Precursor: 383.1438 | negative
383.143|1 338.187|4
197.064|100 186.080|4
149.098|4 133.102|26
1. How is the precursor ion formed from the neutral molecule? [M-H]-
2. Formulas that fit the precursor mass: C21H24N2O3S (+0.8 ppm), C21H22ClFN4 (-1.6 ppm), C16H28ClF2N2O2P (-8.9 ppm); 109 CHNOPSFCl formulas within 10 ppm
3. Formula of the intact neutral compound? C21H24N2O3S
4. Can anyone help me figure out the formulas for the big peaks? 197.064 C10H13O2S-, 186.080 C11H10N2O-, 133.102 C10H13-
5. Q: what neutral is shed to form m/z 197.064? C11H10N2O
6. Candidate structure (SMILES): c1cc(CC(C)C)ccc1S(=O)(=O)Nc1ccc2[nH]c(CC)cc(=O)c2c1
7. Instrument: Bruker timsTOF Pro 2
8. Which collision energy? 40 eV
9. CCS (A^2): 186.8
